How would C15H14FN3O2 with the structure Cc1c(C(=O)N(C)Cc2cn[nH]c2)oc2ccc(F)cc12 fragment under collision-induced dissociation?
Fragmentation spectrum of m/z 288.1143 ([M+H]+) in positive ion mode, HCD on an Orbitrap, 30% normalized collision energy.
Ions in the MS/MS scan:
	288.115   6 [C15H15FN3O2+]
	208.077   35 [C11H11FNO2+]
	177.035   91 [C10H6FO2+]
	85.065   6
	81.044   100 [C4H5N2+]
